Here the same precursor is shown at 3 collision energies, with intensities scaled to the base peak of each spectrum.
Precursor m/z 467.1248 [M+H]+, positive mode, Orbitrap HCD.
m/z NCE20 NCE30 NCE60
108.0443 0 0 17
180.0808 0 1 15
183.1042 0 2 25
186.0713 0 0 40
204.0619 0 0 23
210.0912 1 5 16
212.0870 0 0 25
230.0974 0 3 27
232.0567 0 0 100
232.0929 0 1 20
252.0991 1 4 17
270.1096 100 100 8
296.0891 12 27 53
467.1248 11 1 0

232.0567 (C13H8F2NO+) becomes the base peak at high energy, while 270.1096 (C14H15F3NO+) holds that role at low energy.
Formula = C22H21F3N2O4S
Class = Benzenoids > Benzene and substituted derivatives > Anilides
Smiles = OCCn1cc(C(=O)Nc2ccc(S(C)(=O)=O)cc2)c(C)c1-c1ccccc1C(F)(F)F
Name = Esaxerenone
